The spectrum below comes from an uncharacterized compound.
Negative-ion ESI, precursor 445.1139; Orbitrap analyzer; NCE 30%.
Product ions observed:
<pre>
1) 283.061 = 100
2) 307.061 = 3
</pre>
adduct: [M-H]-
formula: C22H22O10
class: Benzenoids > Anthracenes
smiles: COc1cc(OC2OC(CO)C(O)C(O)C2O)c2c(c1)C(=O)c1cc(C)cc(O)c1C2=O
name: Rheochrysin
